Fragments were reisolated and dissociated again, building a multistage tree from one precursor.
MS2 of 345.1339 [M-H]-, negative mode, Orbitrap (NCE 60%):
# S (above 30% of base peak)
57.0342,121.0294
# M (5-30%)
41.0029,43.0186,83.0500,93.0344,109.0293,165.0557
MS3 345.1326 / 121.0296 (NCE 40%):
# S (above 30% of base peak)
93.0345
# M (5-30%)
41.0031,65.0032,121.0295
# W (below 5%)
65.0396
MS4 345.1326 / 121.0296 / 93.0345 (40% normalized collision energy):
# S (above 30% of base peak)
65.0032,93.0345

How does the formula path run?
C19H21O6-, minus C12H16O4 gives C7H5O2-, minus CO gives C6H5O-
Question: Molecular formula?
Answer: C19H22O6
Question: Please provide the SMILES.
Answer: O=C(CCc1ccc(O)c(O)c1)CCC(O)Cc1ccc(O)c(O)c1
